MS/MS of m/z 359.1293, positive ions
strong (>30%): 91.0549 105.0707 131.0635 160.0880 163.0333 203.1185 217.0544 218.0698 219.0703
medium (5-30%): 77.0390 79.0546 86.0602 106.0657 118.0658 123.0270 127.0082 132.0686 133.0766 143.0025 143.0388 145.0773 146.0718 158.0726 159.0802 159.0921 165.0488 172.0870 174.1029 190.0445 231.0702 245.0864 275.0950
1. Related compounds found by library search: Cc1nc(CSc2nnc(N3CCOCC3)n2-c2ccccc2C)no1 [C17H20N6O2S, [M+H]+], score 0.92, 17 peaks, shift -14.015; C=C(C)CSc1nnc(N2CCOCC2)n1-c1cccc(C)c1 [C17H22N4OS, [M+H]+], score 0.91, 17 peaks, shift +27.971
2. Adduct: [M+H]+
3. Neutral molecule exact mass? 358.1212
4. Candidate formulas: C11H22N2O11 (-0.9 ppm), C16H18N6O2S (+2.3 ppm), C15H23ClN4O2S (-2.8 ppm), C20H20ClFN2O (-7.8 ppm), C16H23FN2O2S2 (+9.8 ppm); 97 CHNOPSFCl formulas within 10 ppm
5. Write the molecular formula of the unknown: C16H18N6O2S
6. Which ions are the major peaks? 219.0703 C10H11N4S+, 217.0544 C10H9N4S+, 91.0549 C7H7+
7. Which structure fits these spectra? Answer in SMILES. Cc1ccc(-n2c(SCc3ncon3)nnc2N2CCOCC2)cc1
8. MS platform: Bruker timsTOF Pro 2
9. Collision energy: 60 eV
10. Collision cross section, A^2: 182.8
